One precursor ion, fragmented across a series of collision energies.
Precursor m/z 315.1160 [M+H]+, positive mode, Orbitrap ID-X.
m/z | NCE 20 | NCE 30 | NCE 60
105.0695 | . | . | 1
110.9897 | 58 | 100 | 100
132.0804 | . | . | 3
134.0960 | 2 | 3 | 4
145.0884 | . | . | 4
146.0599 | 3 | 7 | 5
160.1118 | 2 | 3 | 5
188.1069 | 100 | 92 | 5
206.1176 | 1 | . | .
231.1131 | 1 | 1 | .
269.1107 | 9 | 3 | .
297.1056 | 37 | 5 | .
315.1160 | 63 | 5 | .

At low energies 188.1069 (C12H14NO+) dominates the spectrum; 110.9897 (C5H3OS+) does so at high energies.
{"formula": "C17H18N2O2S", "smiles": "Cc1cc(C)cc(N2CCC(NC(=O)c3cccs3)C2=O)c1"}
